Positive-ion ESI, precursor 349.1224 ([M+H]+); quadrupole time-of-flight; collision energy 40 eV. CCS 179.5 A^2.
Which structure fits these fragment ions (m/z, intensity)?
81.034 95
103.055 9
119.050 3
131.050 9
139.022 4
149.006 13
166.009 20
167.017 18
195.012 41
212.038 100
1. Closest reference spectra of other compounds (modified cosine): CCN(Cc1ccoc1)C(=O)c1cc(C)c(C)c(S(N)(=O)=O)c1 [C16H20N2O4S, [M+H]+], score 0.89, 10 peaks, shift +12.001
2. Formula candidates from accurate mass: C17H20N2O4S (+2.1 ppm), C10H14F6N6O (+5.2 ppm), C21H12N6 (+8.0 ppm); 93 CHNOPSFCl formulas within 10 ppm
3. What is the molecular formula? C17H20N2O4S
4. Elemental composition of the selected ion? C17H21N2O4S+
5. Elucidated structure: Cc1cc(C)c(S(N)(=O)=O)cc1C(=O)N(Cc1ccco1)C1CC1
6. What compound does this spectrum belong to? N-cyclopropyl-N-[(furan-2-yl)methyl]-2,4-dimethyl-5-sulfamoylbenzamide
